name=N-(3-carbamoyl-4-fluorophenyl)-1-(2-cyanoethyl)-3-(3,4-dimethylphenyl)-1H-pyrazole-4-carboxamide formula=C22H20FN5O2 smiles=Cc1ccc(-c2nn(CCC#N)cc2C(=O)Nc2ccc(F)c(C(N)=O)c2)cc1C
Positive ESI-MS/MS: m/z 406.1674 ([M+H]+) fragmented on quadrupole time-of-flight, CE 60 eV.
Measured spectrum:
Abundant (>30%): 199.0868; 172.0951; 255.1253; 169.0787; 183.0915; 157.0901; 209.0916; 171.0928; 253.1165 | Less abundant (5-30%): 157.1546
CCS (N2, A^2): 208.7
